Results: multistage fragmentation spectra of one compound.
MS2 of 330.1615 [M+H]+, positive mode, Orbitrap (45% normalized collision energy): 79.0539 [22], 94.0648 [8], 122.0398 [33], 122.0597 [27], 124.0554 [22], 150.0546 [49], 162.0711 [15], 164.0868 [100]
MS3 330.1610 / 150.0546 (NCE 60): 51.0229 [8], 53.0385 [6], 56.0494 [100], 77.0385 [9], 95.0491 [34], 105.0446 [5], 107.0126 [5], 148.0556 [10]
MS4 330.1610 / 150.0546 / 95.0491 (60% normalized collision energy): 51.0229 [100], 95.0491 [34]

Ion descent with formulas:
C18H21FN3O2+, minus C10H13FN2 gives C8H8NO2+, minus C2HNO gives C6H7O+
FORMULA: C18H20FN3O2
NAME: 6-ethyl-N-[1-(2-fluorophenyl)pyrrolidin-3-yl]-2-oxo-1,2-dihydropyridine-4-carboxamide
SMILES: c1(F)ccccc1N1CCC(NC(=O)c2cc(CC)[nH]c(=O)c2)C1
